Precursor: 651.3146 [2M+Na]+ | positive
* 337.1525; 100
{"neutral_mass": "314.1630", "formula": "C18H22N2O3", "fragments": "337.1525 C18H22N2NaO3+", "instrument": "Bruker timsTOF Pro 2", "collision_energy": "stepped 20/40/60 eV", "ccs": "255.4"}
